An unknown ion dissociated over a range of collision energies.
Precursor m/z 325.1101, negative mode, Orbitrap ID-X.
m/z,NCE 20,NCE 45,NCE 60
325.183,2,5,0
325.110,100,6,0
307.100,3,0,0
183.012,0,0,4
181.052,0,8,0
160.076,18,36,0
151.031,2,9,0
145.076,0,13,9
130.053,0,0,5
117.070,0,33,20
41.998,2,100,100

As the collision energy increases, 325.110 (C19H18ClN2O-) gives way to 41.998 (CNO-) as the dominant ion.
ADDUCT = [M-H]-
FRAGMENTS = 160.076 C10H10NO-; 145.076 C9H9N2-; 117.070 C9H9-; 41.998 CNO-
FORMULA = C19H19ClN2O
SMILES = CCC(=NNC(=O)C1CC1c1ccccc1)c1cccc(Cl)c1
